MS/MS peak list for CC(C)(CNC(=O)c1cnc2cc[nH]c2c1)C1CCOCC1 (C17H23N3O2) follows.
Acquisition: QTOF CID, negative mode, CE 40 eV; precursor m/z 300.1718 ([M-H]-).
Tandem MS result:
116.0376 (215, C7H4N2-), 117.0454 (342, C7H5N2-), 144.0326 (42, C8H4N2O-), 159.0432 (21), 172.0515 (775, C9H6N3O-), 214.0987 (56, C12H12N3O-), 300.1724 (999, C17H22N3O2-)
CCS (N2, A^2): 180.4
